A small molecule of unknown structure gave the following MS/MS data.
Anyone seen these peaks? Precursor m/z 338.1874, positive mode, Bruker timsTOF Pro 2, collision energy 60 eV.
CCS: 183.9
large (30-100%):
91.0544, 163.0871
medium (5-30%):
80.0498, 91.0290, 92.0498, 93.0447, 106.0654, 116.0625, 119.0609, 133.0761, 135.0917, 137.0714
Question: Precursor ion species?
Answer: [M+H]+
Question: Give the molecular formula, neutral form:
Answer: C20H23N3O2
Question: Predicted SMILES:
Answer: CC1Cc2ccccc2CN1C(=O)c1cc(N2CCOCC2)ccn1
Question: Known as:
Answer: 3-methyl-2-[4-(morpholin-4-yl)pyridine-2-carbonyl]-1,2,3,4-tetrahydroisoquinoline
